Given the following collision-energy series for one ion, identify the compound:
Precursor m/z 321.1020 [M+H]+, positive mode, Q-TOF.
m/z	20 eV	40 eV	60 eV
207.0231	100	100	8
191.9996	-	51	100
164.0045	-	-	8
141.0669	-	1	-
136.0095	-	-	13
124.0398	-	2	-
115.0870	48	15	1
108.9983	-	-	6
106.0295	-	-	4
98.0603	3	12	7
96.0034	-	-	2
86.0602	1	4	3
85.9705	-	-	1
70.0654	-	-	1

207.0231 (C9H7N2O2S+) dominates at low energy and 191.9996 (C8H4N2O2S+) at high energy.
fragments	207.0231 C9H7N2O2S+, 191.9996 C8H4N2O2S+, 136.0095 C6H4N2S+, 115.0870 C5H11N2O+, 98.0603 C5H8NO+
formula	C14H16N4O3S
smiles	COc1cccc2sc(NC(=O)N3CCC(C(N)=O)C3)nc12
name	N1-(4-methoxy-1,3-benzothiazol-2-yl)pyrrolidine-1,3-dicarboxamide
